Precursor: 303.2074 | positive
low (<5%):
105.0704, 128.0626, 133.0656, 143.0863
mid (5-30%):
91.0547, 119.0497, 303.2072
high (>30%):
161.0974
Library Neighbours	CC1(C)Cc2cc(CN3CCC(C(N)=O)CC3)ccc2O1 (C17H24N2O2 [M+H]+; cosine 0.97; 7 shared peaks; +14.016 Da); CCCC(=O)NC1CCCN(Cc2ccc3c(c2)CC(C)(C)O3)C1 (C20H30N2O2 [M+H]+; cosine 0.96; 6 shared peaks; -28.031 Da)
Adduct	[M+H]+
Formula	C18H26N2O2
Precursor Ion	C18H27N2O2+
Fragments	161.0974 C11H13O+; 119.0497 C8H7O+; 91.0547 C7H7+
Smiles	CNC(=O)C1CCN(Cc2ccc3c(c2)CC(C)(C)O3)CC1
Name	1-[(2,2-dimethyl-2,3-dihydro-1-benzofuran-5-yl)methyl]-N-methylpiperidine-4-carboxamide
Instrument	Bruker timsTOF Pro 2
Collision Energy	stepped 20/40/60 eV
Ccs	179.1
